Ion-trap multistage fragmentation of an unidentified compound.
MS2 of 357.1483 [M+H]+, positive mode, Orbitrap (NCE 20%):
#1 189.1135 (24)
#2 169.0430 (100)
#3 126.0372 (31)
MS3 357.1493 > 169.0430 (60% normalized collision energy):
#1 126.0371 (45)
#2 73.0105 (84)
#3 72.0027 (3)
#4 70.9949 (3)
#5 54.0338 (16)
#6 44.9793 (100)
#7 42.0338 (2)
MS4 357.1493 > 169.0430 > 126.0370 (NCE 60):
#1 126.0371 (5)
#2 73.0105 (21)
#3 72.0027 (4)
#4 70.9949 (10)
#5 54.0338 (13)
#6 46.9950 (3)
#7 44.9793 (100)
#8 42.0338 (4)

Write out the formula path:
C17H21N6OS+ -(C10H12N4)-> C7H9N2OS+ -(CHNO)-> C6H8NS+
Q: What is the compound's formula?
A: C17H20N6OS
Q: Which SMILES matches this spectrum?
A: Cc1csc(C(C)NC(=O)N2CCN(c3ccc(C#N)cn3)CC2)n1
